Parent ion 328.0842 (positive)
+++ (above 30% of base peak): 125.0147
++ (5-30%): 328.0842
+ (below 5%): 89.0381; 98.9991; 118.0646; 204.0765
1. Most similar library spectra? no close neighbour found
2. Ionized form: [M+H]+
3. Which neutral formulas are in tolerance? C15H10FN5O3 (+0.5 ppm), C13H12F3N5S (+1.1 ppm), C17H14ClN3O2 (-1.6 ppm), C10H11ClFN9O (+3.1 ppm); 32 CHNOPSFCl formulas within 5 ppm
4. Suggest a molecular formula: C17H14ClN3O2
5. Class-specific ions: 125.0147 = chlorobenzyl
6. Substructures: ester; benzene ring; aryl chloride
7. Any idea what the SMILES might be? Cc1c(C(=O)OCc2ccccc2Cl)nnn1-c1ccccc1
8. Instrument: Orbitrap ID-X
9. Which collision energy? stepped or merged NCE 20/30/60
